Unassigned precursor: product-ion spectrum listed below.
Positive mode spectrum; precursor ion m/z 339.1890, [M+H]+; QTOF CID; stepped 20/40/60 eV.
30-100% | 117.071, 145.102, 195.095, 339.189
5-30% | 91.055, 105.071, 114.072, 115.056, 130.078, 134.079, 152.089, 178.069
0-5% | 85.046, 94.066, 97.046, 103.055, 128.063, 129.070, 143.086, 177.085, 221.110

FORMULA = C18H24F2N2O2
SMILES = CC(NC(=O)N1CCC(O)(C(F)F)CC1)c1cccc(C2CC2)c1
